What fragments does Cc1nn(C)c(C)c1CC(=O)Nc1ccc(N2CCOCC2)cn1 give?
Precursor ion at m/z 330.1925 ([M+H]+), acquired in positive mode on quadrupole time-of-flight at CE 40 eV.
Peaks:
95.0610 6 C5H7N2+
96.0687 7 C5H8N2+
123.0921 100 C7H11N2+
151.0869 36 C8H11N2O+
180.1134 38 C9H14N3O+
